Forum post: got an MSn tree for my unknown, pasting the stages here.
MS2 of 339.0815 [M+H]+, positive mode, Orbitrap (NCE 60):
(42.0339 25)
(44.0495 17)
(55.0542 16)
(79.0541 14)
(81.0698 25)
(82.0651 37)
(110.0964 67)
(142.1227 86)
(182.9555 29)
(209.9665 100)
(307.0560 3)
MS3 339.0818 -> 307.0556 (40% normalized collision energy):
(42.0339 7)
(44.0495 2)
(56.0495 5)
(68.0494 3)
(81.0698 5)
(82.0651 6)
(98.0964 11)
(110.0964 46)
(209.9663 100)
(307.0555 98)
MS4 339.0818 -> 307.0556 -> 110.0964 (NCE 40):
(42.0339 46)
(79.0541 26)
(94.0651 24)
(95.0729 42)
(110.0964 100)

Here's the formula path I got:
C14H20BrN4O+ -(CH4O)-> C13H16BrN4+ -(C6H4BrN3)-> C7H12N+
Question: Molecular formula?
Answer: C14H19BrN4O
Question: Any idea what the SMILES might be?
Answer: COCC1(CNc2ncc(Br)cc2C#N)CCNCC1
